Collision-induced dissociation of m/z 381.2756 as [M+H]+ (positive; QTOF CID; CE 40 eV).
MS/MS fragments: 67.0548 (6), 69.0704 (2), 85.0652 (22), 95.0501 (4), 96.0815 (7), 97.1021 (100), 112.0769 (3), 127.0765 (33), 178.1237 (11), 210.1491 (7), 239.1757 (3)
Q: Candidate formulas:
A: C21H36N2O4 (+2.1 ppm), C20H41ClO4 (-2.7 ppm), C16H34F2N6O2 (-7.4 ppm), C24H38ClF (+9.8 ppm); 27 CHNOPSFCl formulas within 10 ppm
Q: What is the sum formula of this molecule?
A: C21H36N2O4
Q: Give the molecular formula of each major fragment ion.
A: 178.1237 C11H16NO+; 127.0765 C7H11O2+; 97.1021 C7H13+; 96.0815 C6H10N+; 85.0652 C5H9O+
Q: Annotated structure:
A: CCC1(C(=O)N2CCC(O)(CNC(=O)C3(CCOC)CC3)CC2)CCCC1
